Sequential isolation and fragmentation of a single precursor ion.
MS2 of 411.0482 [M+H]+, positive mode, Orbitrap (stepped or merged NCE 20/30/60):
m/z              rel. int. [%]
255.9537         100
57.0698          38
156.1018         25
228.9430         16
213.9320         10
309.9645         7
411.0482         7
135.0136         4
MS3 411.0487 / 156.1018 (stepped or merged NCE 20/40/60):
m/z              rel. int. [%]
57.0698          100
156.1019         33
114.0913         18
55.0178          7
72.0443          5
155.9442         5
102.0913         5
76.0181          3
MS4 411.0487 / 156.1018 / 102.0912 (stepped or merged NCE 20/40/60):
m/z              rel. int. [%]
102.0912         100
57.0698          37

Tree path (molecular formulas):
C16H20BrN4O2S+, minus C8H6BrN3S gives C8H14NO2+, minus C3H2O gives C5H12NO+
Formula	C16H19BrN4O2S
Smiles	CC(C)(C)C(=O)NCCC(=O)Nc1nc(-c2ccc(Br)cn2)cs1
